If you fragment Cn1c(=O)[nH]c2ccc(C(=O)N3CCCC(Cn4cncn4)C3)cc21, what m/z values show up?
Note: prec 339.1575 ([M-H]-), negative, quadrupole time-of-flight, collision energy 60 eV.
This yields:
strong (>30%): 132.0328 146.0489
medium (5-30%): 68.0252 [C2H2N3-] 131.0250 [C7H3N2O-] 160.0277 202.0622 [C10H8N3O2-] 216.0778 [C11H10N3O2-] 242.0933 [C13H12N3O2-] 270.1249 [C15H16N3O2-]
weak (<5%): 145.0399 [C8H5N2O-] 160.0640 188.0463 [C9H6N3O2-] 214.0619 [C11H8N3O2-] 255.1014 [C12H11N6O-] 256.1088 [C14H14N3O2-] 324.1344 [C16H16N6O2-]
CCS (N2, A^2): 188.8
